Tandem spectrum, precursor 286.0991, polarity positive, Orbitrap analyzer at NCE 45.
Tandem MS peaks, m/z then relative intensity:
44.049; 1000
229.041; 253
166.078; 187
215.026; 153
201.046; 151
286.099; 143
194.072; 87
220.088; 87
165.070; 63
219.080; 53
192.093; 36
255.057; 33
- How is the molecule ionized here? [M+H]+
- Neutral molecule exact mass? 285.0920
- Precursor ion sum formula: C17H17ClNO+
- MS2 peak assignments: 229.041 C14H10ClO+; 166.078 C13H10+; 44.049 C2H6N+
- How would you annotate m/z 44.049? C2H6N+
- Which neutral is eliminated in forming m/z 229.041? C3H7N
- Neutral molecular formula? C17H16ClNO
- Number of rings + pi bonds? 10
- Which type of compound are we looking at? Benzoxepines / Dibenzoxepines
- Which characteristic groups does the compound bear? tertiary amine; benzene ring; pyrrolidine; aryl chloride
- Compound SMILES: CN1CC2c3ccccc3Oc3ccc(Cl)cc3C2C1
- So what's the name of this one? Asenapine
